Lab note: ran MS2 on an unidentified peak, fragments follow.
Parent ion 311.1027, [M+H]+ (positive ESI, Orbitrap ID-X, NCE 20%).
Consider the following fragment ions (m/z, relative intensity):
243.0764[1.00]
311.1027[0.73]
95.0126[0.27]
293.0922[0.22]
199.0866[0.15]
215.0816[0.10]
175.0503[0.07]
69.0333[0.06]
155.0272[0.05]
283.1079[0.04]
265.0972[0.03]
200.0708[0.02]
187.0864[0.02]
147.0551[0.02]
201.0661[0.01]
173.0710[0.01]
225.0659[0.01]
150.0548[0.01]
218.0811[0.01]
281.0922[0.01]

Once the [M+H]+ adduct is accounted for, M = 311.1027 - 1.0073 = 310.0954 Da.
Got 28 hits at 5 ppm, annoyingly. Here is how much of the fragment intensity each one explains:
C8H16FN6O4P -0.1 ppm, 97%
C17H14N2O4 +0.2 ppm, 98%
C9H16ClFN6O3 -0.7 ppm, 95%
Going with C17H14N2O4 here - most fragments fit it, +0.2 ppm off, RDBE 12.
Fragment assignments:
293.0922 C17H13N2O3+, loss of water (H2O)
243.0764 C13H11N2O3+, loss of C4H4O
215.0816 C12H11N2O2+, loss of C5H4O2
199.0866 C12H11N2O+, loss of C5H4O3
95.0126 C5H3O2+, loss of C12H12N2O2
The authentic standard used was N-[5-(2-furoylamino)-2-methylphenyl]-2-furamide, C17H14N2O4, SMILES Cc1ccc(NC(=O)c2ccco2)cc1NC(=O)c1ccco1.
